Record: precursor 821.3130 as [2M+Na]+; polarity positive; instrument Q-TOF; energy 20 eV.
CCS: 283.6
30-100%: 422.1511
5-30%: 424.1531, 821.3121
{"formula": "C21H25N3O3S"}
